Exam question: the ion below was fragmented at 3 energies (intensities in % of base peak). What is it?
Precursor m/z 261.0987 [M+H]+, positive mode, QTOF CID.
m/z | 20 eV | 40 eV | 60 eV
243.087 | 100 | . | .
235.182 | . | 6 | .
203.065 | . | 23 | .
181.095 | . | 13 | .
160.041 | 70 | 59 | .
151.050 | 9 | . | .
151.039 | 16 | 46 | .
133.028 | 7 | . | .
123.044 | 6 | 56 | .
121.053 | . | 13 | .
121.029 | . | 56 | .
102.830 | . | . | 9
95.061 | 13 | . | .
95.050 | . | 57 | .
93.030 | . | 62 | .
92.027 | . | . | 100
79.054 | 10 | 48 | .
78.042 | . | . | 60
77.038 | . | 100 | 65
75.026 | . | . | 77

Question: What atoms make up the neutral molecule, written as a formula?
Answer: C12H12N4O3
Question: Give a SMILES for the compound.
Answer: O=C(O)c1cccc(OCc2nnnn2C2CC2)c1
